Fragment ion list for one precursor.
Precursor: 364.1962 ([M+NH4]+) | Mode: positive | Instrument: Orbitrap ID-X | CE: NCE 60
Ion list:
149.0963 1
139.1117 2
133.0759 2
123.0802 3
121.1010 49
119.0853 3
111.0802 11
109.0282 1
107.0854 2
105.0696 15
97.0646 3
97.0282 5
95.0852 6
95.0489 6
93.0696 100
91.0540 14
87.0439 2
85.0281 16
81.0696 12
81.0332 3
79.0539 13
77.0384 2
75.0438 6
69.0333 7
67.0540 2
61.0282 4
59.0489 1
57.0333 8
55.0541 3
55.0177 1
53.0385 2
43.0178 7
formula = C16H26O8
rdbe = 4
class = Terpene glycosides
smiles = CC(=CCO)CCC=C(C)C(=O)OC1OC(CO)C(O)C(O)C1O
name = [(2S,3R,4S,5S,6R)-3,4,5-trihydroxy-6-(hydroxymethyl)oxan-2-yl] (2E,6E)-8-hydroxy-2,6-dimethylocta-2,6-dienoate
